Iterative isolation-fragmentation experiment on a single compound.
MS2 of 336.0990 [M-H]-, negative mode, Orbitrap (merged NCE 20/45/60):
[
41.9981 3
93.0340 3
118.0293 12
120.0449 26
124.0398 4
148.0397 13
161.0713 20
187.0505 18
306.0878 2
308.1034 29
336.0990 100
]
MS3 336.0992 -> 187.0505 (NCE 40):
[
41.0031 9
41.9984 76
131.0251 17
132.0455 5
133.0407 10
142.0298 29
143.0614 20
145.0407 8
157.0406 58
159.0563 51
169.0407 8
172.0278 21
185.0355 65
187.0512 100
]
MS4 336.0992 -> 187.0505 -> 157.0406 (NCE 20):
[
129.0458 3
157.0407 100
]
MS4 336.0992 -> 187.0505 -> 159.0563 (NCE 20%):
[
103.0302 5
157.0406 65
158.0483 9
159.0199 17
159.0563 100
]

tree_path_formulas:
C18H14N3O4- -(C8H7NO2)-> C10H7N2O2- -(CH2O)-> C9H5N2O-
C18H14N3O4- -(C8H7NO2)-> C10H7N2O2- -(CO)-> C9H7N2O-
{"formula": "C18H15N3O4", "smiles": "O=C1CCc2cc(NC(=O)c3ccc4c(c3)OCC(=O)N4)ccc2N1"}
